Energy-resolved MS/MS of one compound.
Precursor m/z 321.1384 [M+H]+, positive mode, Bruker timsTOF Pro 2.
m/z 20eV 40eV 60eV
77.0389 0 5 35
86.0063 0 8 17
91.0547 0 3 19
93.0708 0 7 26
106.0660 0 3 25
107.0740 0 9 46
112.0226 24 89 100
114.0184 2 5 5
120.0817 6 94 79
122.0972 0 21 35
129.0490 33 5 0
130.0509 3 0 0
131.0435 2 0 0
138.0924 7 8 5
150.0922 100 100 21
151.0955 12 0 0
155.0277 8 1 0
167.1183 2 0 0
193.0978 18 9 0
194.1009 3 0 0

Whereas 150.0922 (C9H12NO+) is the most intense fragment under gentle conditions, 112.0226 (C5H6NS+) prevails under harsh ones.
1. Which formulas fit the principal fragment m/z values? 193.0978 C10H13N2O2+, 150.0922 C9H12NO+, 129.0490 C5H9N2S+, 122.0972 C8H12N+, 120.0817 C8H10N+, 112.0226 C5H6NS+, 107.0740 C7H9N+, 106.0660 C7H8N+
2. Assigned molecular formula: C15H20N4O2S
3. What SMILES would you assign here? COc1nc(C)cc(C)c1CNC(=O)NC(C)c1nccs1
